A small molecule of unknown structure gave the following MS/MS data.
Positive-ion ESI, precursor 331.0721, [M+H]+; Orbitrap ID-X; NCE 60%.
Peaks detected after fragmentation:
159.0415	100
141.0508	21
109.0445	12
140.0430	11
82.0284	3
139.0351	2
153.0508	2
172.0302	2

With [M+H]+ as the ion type, we get M = 331.0721 - 1.0073 = 330.0648.
Elemental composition C14H13F3N2O2S (-0.5 ppm, RDBE 8), picked from 51 formulas within 5 ppm.
Fragment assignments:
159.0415 C8H6F3+, loss of C6H8N2O2S
141.0508 C8H7F2+, loss of C6H7FN2O2S
140.0430 C8H6F2+, loss of C6H8FN2O2S
109.0445 C7H6F+, loss of C7H8F2N2O2S
Fragment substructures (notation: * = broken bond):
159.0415 *Cc1cccc(C(F)(F)F)c1
The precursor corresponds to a C14H13F3N2O2S species with structure Cn1c(SCc2cccc(C(F)(F)F)c2)cc(=O)n(C)c1=O.
